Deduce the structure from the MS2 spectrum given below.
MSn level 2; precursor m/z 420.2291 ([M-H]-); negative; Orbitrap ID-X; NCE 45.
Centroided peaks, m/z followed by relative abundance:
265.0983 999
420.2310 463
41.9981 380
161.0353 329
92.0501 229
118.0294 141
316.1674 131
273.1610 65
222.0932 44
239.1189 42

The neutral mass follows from [M-H]- as 420.2291 + 1.0073 = 421.2364 Da.
34 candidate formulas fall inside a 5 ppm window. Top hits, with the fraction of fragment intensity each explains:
C25H31N3O3 -0.4 ppm, 100%
C22H35ClF3NO +1.1 ppm, 90%
C21H35F3NO2P +1.5 ppm, 100%
C20H32ClN7O +1.6 ppm, 98%
C18H31N9OS -2.0 ppm, 86%
Rather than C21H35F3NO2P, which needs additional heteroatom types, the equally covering C25H31N3O3 is selected (-0.4 ppm, RDBE 12).
Key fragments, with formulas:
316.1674 C17H22N3O3-, loss of C8H8
273.1610 C16H21N2O2-, loss of C9H9NO
265.0983 C16H13N2O2-, loss of C9H17NO
239.1189 C15H15N2O-, loss of C10H15NO2
222.0932 C15H12NO-, loss of C10H18N2O2
161.0353 C8H5N2O2-, loss of C17H25NO
118.0294 C7H4NO-, loss of C18H26N2O2
92.0501 C6H6N-, loss of C19H24N2O3
41.9981 CNO-, loss of C24H30N2O2; cyanate
Cleavage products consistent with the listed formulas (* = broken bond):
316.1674 *NC(=O)c1ccc(NC(=O)N2CCC(C3CCOCC3)C2)cc1
273.1610 *c1ccc(NC(=O)N2CCC(C3CCOCC3)C2)cc1
265.0983 *C(=O)Nc1ccc(C(=O)NCCc2ccccc2)cc1
239.1189 *Nc1ccc(C(=O)NCCc2ccccc2)cc1
Identified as O=C(NCCc1ccccc1)c1ccc(NC(=O)N2CCC(C3CCOCC3)C2)cc1 (molecular formula C25H31N3O3).
